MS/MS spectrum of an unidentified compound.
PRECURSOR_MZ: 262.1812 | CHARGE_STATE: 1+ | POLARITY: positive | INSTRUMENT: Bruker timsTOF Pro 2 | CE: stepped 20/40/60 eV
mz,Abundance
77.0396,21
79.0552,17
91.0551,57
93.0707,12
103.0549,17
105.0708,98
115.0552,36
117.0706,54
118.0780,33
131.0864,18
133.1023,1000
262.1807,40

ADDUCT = [M+H]+
FORMULA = C16H23NO2
NAME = 1-[(2,4,6-trimethylphenyl)methyl]piperidine-3-carboxylic acid
SMILES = C1C(C(=O)O)CCCN1Cc1c(C)cc(C)cc1C
